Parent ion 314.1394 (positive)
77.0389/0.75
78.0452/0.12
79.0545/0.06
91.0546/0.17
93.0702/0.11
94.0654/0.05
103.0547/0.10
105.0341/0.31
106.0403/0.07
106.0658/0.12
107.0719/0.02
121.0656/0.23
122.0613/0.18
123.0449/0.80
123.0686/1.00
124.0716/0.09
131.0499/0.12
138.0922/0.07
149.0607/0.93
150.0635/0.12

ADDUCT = [M+H]+
NEUTRAL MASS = 313.1314
FORMULA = C18H19NO4
SMILES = COc1ccc(C)cc1NC(=O)Cc1ccc2c(c1)OCCO2
INSTRUMENT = Bruker timsTOF Pro 2
COLLISION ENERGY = 60 eV
CCS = 174.2
